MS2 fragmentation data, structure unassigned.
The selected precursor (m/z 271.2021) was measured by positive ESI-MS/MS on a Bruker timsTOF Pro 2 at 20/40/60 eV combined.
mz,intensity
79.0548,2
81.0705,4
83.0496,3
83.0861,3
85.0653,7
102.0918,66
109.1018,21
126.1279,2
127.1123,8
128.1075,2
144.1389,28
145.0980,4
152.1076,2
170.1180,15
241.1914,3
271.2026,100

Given [M+H]+, one obtains M = 271.2021 - 1.0073 = 270.1948 Da.
Filtering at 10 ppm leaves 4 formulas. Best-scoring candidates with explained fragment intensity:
C14H26N2O3 +1.8 ppm, 98%
C12H23FN6 -7.4 ppm, 19%
C7H23FN8O2 +7.5 ppm, 40%
C14H26F4 -8.3 ppm, 0%
m/z 109.1018 fits C8H13+ from C14H26N2O3 but has no sub-formula in C7H23FN8O2.
Formula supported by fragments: C14H26N2O3, +1.8 ppm, RDBE 3.
Assign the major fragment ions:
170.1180 C9H16NO2+, loss of C5H11NO
144.1389 C8H18NO+, loss of C6H9NO2
127.1123 C8H15O+, loss of C6H12N2O2
109.1018 C8H13+, loss of C6H14N2O3
102.0918 C5H12NO+, loss of C9H15NO2
Structural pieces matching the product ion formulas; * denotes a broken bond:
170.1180 *C(=O)NCC1CCOC1C(C)C
144.1389 *NCC1CCOC1C(C)C
127.1123 *CC1CCOC1C(C)C
102.0918 *NCC1CCOC1
Note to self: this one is CC(C)C1OCCC1CNC(=O)NCC1CCOC1, C14H26N2O3.
